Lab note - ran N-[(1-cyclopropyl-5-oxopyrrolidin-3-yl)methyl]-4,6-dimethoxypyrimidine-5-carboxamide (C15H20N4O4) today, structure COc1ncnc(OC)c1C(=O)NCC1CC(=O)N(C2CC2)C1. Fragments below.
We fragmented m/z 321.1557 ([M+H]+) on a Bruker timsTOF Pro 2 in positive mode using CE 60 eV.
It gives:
ABUNDANT, > 30 %: [152.107 167.046]
LESS ABUNDANT, 5–30 %: [84.082 93.069 94.066 107.025 109.089 110.061 111.066 118.055 120.045 122.061 147.057]
LOW ABUNDANCE, ≤ 5 %: [77.039 96.044 100.040 137.084 139.049 153.030 218.067]
Collision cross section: 166.2
